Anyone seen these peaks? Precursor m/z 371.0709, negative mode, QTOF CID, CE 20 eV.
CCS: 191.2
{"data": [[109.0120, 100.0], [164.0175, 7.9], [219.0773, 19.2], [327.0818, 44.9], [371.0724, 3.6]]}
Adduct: [M-H]-
Candidate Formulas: C18H16N2O5S (+0.5 ppm), C18H13F5O3 (-0.8 ppm), C12H22Cl2N4O3S (-2.1 ppm), C15H17ClF4O4 (+8.1 ppm), C14H26ClO3PS2 (+8.7 ppm); 166 CHNOPSFCl formulas within 10 ppm
Formula: C18H16N2O5S
Fragments: 327.0818 C17H15N2O3S-; 219.0773 C11H11N2O3-; 109.0120 C6H5S-
Smiles: c1(-c2noc(CSc3ccccc3C(=O)O)n2)ccc(OC)c(OC)c1
Name: 2-({[3-(3,4-dimethoxyphenyl)-1,2,4-oxadiazol-5-yl]methyl}sulfanyl)benzoic acid
